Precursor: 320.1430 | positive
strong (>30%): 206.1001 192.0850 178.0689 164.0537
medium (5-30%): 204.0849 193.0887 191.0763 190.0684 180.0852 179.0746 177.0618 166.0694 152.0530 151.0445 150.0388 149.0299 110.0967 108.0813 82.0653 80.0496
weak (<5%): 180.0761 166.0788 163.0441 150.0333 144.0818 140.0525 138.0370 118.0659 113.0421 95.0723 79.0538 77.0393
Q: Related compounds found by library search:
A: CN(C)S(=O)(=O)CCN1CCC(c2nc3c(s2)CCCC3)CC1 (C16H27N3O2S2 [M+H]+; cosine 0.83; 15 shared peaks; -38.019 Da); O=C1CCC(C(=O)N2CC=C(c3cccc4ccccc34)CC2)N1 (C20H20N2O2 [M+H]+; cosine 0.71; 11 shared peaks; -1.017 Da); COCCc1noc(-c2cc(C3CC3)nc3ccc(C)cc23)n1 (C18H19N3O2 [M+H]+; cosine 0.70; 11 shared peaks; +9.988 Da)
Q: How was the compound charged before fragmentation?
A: [M+H-NH3]+
Q: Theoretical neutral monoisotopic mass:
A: 336.1620
Q: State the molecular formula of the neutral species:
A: C16H24N4O2S
Q: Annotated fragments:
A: 206.1001 C12H16NS+; 192.0850 C11H14NS+; 190.0684 C11H12NS+; 180.0852 C10H14NS+; 178.0689 C10H12NS+; 177.0618 C10H11NS+; 164.0537 C9H10NS+; 110.0967 C7H12N+
Q: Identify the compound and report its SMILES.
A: CC(C(=O)NC(N)=O)N1CCC(c2nc3c(s2)CCCC3)CC1
Q: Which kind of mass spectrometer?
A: Bruker timsTOF Pro 2
Q: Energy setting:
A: 60 eV
Q: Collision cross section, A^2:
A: 172.1
